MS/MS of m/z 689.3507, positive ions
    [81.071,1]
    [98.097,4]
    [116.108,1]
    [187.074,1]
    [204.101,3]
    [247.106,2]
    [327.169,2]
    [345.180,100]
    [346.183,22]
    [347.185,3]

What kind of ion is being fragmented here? [2M+H]+
Formula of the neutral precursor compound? C17H23F3N2O2
Predicted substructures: alcohol, urea, benzene ring, trifluoromethyl
Compound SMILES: CC(Cc1ccc(C(F)(F)F)cc1)NC(=O)NC1CCC(O)CC1
Instrument: Bruker timsTOF Pro 2
Collision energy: 40 eV
Collision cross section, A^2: 255.3
